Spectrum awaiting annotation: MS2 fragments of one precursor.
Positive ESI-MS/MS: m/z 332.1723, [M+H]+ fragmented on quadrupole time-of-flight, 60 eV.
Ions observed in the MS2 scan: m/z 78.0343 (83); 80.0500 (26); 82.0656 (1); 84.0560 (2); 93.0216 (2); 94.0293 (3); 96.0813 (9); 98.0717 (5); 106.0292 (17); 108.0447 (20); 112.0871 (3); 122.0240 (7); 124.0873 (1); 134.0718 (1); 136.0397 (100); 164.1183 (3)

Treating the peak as [M+H]+ leaves a neutral of 332.1723 - 1.0073 = 331.1650 Da.
Candidates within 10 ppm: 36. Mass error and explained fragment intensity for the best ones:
C13H22FN5O4 -1.7 ppm, 100%
C16H21N5O3 +1.8 ppm, 100%
C14H26N3O4P -3.2 ppm, 100%
Tied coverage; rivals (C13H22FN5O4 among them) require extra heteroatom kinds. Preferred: C16H21N5O3, +1.8 ppm, RDBE 9.
Consistent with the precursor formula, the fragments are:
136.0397 C7H6NO2+, loss of C9H16N4O
122.0240 C6H4NO2+, loss of C10H18N4O
108.0447 C6H6NO+, loss of C10H16N4O2
106.0292 C6H4NO+, loss of C10H18N4O2
96.0813 C6H10N+, loss of C10H12N4O3
80.0500 C5H6N+, loss of C11H16N4O3
78.0343 C5H4N+, loss of C11H18N4O3
Q: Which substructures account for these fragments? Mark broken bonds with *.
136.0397 *C(=O)c1cccnc1OC
122.0240 *Oc1ncccc1C(*)=O
108.0447 *c1cccnc1OC
106.0292 *c1cccnc1OC
Identification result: 1-(2-methoxypyridine-3-carbonyl)-3-[(4-methyl-4H-1,2,4-triazol-3-yl)methyl]piperidin-3-ol (C16H21N5O3) with SMILES COc1ncccc1C(=O)N1CCCC(O)(Cc2nncn2C)C1.
